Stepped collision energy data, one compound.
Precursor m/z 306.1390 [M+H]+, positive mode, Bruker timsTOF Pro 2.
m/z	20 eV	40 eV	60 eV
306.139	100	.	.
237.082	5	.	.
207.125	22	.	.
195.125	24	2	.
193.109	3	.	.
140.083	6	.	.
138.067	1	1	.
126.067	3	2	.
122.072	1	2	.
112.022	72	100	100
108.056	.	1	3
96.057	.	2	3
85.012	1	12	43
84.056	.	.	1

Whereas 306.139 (C14H20N5OS+) is the most intense fragment under gentle conditions, 112.022 (C5H6NS+) prevails under harsh ones.
- What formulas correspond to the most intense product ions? 207.125 C10H15N4O+; 195.125 C9H15N4O+; 112.022 C5H6NS+
- Neutral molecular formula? C14H19N5OS
- Structure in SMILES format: CC(=O)Nc1ccn(C2CCN(Cc3scnc3C)C2)n1
